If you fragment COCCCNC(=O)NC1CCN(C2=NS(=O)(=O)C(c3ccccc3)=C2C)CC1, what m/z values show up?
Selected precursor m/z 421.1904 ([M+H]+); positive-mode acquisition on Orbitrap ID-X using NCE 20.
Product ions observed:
58.0649,3;
90.0910,50;
289.1004,5;
306.1270,100;
332.1060,38;
389.1636,13;
421.1898,23
